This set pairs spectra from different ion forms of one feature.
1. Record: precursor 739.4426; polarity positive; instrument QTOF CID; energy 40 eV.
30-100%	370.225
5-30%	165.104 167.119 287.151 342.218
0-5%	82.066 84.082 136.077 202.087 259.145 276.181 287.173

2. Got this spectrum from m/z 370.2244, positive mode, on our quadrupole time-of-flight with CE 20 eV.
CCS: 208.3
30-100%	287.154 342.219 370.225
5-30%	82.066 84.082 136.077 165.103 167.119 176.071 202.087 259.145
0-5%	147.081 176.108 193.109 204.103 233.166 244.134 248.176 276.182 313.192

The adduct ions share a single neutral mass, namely 369.2177 from 739.4426 as [2M+H]+; 369.2171 from 370.2244 as [M+H]+.
FORMULA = C20H27N5O2
FRAGMENTS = from the [M+H]+ precursor, 202.087 C12H12NO2+, 176.108 C11H14NO+, 176.071 C10H10NO2+, 84.082 C5H10N+, 82.066 C5H8N+
SMILES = Cc1c(C(=O)N2CCC(Oc3ccccc3)CC2)nnn1C1CCNCC1
